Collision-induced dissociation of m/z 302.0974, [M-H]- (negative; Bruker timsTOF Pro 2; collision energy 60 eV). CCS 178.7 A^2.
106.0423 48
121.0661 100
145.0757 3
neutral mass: 303.1041
formula: C15H17N3O2S
smiles: CCc1ccccc1OCC(=O)Nc1nnc(C2CC2)s1
